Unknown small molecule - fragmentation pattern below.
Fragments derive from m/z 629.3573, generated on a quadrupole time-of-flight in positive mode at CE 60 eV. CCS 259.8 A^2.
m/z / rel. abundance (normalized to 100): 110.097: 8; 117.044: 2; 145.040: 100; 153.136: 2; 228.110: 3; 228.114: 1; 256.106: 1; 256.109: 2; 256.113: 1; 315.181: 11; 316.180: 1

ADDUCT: [2M+H]+
PRECURSOR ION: C34H45N8O4+
FRAGMENTS: 315.181 C17H23N4O2+, 145.040 C8H5N2O+, 110.097 C7H12N+
FORMULA: C17H22N4O2
RDBE: 9
GROUPS: amide, benzene ring, piperidine, pyrazole
SMILES: CCCNC(=O)C1CCN(C(=O)c2cccc3[nH]ncc23)CC1
